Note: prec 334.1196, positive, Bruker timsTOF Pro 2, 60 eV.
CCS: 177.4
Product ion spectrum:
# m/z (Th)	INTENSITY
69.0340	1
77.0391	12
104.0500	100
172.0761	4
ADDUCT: [M+H]+
FORMULA: C19H15N3O3
SMILES: Cc1oc(-c2ccccc2)nc1Cn1c(-c2ccccc2)noc1=O
NAME: 4-[(5-methyl-2-phenyl-1,3-oxazol-4-yl)methyl]-3-phenyl-4,5-dihydro-1,2,4-oxadiazol-5-one
